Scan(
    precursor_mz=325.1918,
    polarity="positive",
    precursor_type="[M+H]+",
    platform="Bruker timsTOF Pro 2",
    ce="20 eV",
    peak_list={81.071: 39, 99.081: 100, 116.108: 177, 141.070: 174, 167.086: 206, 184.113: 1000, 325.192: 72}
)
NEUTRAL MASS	324.1838
PRECURSOR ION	C20H25N2O2+
FRAGMENTS	184.113 C13H14N+, 167.086 C13H11+, 141.070 C11H9+, 116.108 C6H14NO+, 99.081 C6H11O+
FORMULA	C20H24N2O2
GROUPS	urea, benzene ring
SMILES	O=C(NC1CCCOCC1)NC1CC1c1ccc2ccccc2c1
NAME	3-[(1R,2S)-2-(naphthalen-2-yl)cyclopropyl]-1-(oxepan-4-yl)urea
